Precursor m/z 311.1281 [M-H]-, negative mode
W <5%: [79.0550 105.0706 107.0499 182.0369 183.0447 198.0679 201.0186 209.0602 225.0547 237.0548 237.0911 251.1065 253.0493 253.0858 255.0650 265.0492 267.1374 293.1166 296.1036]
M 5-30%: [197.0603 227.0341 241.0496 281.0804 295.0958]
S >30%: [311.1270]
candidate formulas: C14H21ClN4O2 (+0.2 ppm), C19H20O4 (-2.5 ppm), C11H22ClFN4O3 (-3.4 ppm); 18 CHNOPSFCl formulas within 5 ppm
formula: C19H20O4
fragments: 295.0958 C18H15O4-, 281.0804 C17H13O4-, 241.0496 C14H9O4-, 227.0341 C13H7O4-, 197.0603 C13H9O2-
class: Phenylpropanoids and polyketides > Coumarins and derivatives > Pyranocoumarins
name: nor-Dentatin
smiles: C=CC(C)(C)c1c2c(c(O)c3ccc(=O)oc13)C=CC(C)(C)O2
main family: Rutaceae
instrument: Orbitrap ID-X, MSn scans merged into one pseudo-MS2
collision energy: NCE 20/40/45/60 merged
